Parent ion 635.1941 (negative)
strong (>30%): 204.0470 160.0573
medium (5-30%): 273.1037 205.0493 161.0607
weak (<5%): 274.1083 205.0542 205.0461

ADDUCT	[2M-H]-
FORMULA	C16H15FN2O4
FRAGMENTS	160.0573 C10H7FN-
SMILES	Cc1nc2cc(F)ccc2cc1C(=O)N1CCOCC1C(=O)O
NAME	4-(7-fluoro-2-methylquinoline-3-carbonyl)morpholine-3-carboxylic acid
INSTRUMENT	Bruker timsTOF Pro 2
COLLISION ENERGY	60 eV
CCS	233.3
